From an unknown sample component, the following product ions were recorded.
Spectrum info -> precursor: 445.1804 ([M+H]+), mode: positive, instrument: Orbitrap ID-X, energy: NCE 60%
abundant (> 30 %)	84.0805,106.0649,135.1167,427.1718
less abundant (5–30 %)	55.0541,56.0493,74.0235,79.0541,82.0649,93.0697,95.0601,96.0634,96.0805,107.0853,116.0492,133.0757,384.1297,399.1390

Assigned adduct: [M+H]+. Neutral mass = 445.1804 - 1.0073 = 444.1731 Da.
Formula: C25H30Cl2N2O, -0.9 ppm, RDBE 11 (one of 105 candidates at 5 ppm).
Given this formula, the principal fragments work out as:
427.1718 C25H29Cl2N2+, loss of water (H2O)
135.1167 C10H15+, loss of C15H16Cl2N2O
107.0853 C8H11+, loss of C17H20Cl2N2O
96.0805 C6H10N+, loss of C19H21Cl2NO
93.0697 C7H9+, loss of C18H22Cl2N2O
84.0805 C5H10N+, loss of C20H21Cl2NO; tetrahydropyridinium (piperidine type)
82.0649 C5H8N+, loss of C20H23Cl2NO
79.0541 C6H7+, loss of C19H24Cl2N2O
56.0493 C3H6N+, loss of C22H25Cl2NO
Fragment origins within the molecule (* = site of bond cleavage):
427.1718 *C(c1cc(C23CC4CC(CC(C4)C2)C3)nc2c(Cl)cc(Cl)cc12)C1CCCCN1
135.1167 *C12CC3CC(CC(C3)C1)C2
96.0805 *C(*)C1CCCCN1
84.0805 *C1CCCCN1
We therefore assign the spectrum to OC(c1cc(C23CC4CC(CC(C4)C2)C3)nc2c(Cl)cc(Cl)cc12)C1CCCCN1, a compound of formula C25H30Cl2N2O.
